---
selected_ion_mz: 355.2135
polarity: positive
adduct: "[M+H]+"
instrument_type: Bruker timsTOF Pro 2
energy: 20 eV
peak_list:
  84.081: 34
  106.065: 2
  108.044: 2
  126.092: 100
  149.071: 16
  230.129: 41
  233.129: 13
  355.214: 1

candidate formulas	C20H26N4O2 (+1.8 ppm), C12H30N6O4S (+3.7 ppm), C17H36ClO3P (-8.0 ppm); 41 CHNOPSFCl formulas within 10 ppm
formula	C20H26N4O2
diagnostic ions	84.081 = tetrahydropyridinium (piperidine type)
rdbe	10
smiles	O=C(NC(C)c1ccccn1)c1ccc(C2CCCCN2C(C)=O)n1C
